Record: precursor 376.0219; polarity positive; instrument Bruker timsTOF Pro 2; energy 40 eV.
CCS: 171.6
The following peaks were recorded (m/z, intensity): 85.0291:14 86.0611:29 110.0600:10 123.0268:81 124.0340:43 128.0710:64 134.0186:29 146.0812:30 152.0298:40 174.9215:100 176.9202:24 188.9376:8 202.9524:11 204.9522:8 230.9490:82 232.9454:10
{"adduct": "[M+H]+", "neutral_mass": "375.0140", "precursor_ion": "C14H19BrNO4S+", "formula": "C14H18BrNO4S", "groups": "carboxylic acid; amide; morpholine; thiophene; aryl bromide", "smiles": "N1(C(=O)CCCc2ccc(Br)s2)CCOC(CC(=O)O)C1", "name": "2-{4-[4-(5-bromothiophen-2-yl)butanoyl]morpholin-2-yl}acetic acid"}
